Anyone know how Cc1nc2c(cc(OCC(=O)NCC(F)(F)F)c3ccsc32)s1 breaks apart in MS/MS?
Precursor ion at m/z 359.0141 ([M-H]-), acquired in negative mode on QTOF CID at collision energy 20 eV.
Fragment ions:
219.990:999
259.985:34
281.003:78
288.992:26
291.008:48
301.009:73
339.009:30
359.016:178
